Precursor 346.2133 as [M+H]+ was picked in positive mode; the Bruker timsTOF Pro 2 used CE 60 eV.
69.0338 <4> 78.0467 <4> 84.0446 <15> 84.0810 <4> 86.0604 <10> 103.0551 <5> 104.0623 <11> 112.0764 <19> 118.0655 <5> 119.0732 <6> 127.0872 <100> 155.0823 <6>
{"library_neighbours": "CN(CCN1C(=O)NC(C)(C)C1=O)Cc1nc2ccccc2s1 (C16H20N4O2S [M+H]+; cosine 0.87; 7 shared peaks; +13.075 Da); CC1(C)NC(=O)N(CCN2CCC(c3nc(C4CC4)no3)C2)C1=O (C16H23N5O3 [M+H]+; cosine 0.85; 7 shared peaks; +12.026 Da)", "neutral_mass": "345.2052", "formula": "C19H27N3O3", "fragments": "127.0872 C6H11N2O+; 112.0764 C6H10NO+; 84.0446 C4H6NO+", "smiles": "CC1(C)NC(=O)N(CCN2CC(c3ccccc3)OCC2(C)C)C1=O", "name": "3-[2-(5,5-dimethyl-2-phenylmorpholin-4-yl)ethyl]-5,5-dimethylimidazolidine-2,4-dione"}
